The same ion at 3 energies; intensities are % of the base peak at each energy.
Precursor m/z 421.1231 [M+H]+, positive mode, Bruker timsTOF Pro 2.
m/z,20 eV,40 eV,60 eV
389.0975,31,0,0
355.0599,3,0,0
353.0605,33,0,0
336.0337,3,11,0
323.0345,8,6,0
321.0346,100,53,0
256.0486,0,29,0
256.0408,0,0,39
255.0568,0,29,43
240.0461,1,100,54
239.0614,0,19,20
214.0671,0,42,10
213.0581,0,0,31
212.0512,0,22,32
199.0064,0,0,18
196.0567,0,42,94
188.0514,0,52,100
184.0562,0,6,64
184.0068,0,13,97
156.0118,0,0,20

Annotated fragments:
389.0975 C19H18FN2O4S+; 353.0605 C15H14FN2O5S+; 336.0337 C15H11FNO5S+; 321.0346 C14H10FN2O4S+; 256.0408 C14H7FNO3+; 240.0461 C14H7FNO2+; 214.0671 C13H9FNO+; 212.0512 C13H7FNO+
Formula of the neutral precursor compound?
C20H21FN2O5S
Identify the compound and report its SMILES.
COC(=O)c1ccc(F)c(NC(=O)c2cccc(S(=O)(=O)NC3CCCC3)c2)c1
